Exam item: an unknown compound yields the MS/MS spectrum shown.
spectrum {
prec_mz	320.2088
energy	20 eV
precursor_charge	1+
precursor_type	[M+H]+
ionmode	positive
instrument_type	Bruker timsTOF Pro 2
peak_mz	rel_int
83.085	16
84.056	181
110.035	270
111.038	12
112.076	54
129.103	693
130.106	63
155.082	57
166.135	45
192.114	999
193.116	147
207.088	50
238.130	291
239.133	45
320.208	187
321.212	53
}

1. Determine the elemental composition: C16H25N5O2
2. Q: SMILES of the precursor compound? CN1CC(NC(=O)Nc2ccnn2C2CCCCC2)CCC1=O
